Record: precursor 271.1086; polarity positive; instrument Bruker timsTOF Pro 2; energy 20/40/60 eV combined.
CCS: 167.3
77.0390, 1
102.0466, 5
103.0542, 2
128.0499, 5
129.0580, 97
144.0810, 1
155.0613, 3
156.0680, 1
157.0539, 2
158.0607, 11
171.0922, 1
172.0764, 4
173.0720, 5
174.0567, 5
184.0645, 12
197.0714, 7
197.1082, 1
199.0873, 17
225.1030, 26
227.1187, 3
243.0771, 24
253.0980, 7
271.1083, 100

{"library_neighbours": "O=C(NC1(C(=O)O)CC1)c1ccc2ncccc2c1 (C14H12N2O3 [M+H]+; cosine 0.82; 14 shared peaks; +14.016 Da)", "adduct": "[M+H]+", "formula": "C15H14N2O3", "smiles": "O=C(NC1(C(=O)O)CCC1)c1ccc2ncccc2c1"}
